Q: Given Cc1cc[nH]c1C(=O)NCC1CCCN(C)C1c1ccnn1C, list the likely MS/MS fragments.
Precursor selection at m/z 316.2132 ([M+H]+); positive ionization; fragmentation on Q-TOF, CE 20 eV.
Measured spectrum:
**++ [5-30%]** 285.171 [C16H21N4O+], 235.157 [C12H19N4O+], 209.177 [C11H21N4+]
**+++ [30-100%]** 316.214 [C17H26N5O+], 192.150 [C11H18N3+], 180.150 [C10H18N3+], 178.134 [C10H16N3+], 110.097 [C7H12N+]
Ion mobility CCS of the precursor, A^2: 173.4
